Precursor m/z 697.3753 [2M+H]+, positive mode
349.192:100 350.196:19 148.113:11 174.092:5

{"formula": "C22H24N2O2", "smiles": "C(=O)(Cc1ccc(N2CCCC2=O)cc1)N1CCC(c2ccccc2)C1", "instrument": "Bruker timsTOF Pro 2", "collision_energy": "stepped 20/40/60 eV", "ccs": "265.2"}
